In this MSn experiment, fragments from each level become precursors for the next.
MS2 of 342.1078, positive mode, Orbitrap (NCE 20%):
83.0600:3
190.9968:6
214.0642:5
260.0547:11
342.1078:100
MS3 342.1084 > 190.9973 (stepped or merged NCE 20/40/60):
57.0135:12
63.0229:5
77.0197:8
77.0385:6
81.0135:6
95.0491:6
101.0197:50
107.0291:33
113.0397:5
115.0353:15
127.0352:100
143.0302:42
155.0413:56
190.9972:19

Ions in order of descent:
C15H18F2N3O2S+ -(C8H13N3)-> C7H5F2O2S+
ADDUCT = [M+H]+
FORMULA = C15H17F2N3O2S
SMILES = N1(S(=O)(=O)c2cc(F)c(C)cc2F)CCC(n2cc(C)cn2)C1
